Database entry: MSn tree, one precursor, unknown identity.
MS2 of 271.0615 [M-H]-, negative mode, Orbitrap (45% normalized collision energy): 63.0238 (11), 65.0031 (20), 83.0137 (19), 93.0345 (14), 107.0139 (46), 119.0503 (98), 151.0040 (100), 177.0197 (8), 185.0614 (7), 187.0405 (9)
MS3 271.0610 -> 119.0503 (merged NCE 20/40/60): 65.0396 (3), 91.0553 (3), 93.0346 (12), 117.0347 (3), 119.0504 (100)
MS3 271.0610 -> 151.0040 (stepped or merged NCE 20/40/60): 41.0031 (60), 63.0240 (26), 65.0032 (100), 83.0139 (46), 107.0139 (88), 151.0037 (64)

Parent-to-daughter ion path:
C15H11O5- -(C7H4O4)-> C8H7O-
C15H11O5- -(C8H8O)-> C7H3O4-
1. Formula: C15H12O5
2. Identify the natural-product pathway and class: Shikimates and Phenylpropanoids; Flavonoids
3. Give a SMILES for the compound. O=C(C=Cc1ccc(O)cc1)c1c(O)cc(O)cc1O
4. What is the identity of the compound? naringenin chalcone
5. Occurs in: Streptomyces venezuelae, Salvia xalapensis, Salvia leucantha, among others
